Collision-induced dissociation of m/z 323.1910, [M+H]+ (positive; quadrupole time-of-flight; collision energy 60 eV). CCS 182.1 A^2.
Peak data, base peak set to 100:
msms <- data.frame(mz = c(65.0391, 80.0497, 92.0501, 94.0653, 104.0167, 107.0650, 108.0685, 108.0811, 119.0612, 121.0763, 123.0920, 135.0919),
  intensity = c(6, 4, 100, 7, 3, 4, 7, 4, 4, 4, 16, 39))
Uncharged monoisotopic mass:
322.1827
Formula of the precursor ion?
C16H27N4OS+
Peak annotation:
135.0919 C8H11N2+; 123.0920 C7H11N2+; 121.0763 C7H9N2+; 108.0685 C6H8N2+; 94.0653 C6H8N+; 92.0501 C6H6N+; 80.0497 C5H6N+; 65.0391 C5H5+
Calculated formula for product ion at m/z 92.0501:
C6H6N+
Seeing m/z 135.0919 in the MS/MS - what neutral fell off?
C8H16N2OS
What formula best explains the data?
C16H26N4OS
double_bond_equivalents:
6
Groups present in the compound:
urea; thioether; pyridine
Structure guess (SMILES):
CC(C)C1CN(C(=O)NCc2cccnc2N(C)C)CCS1
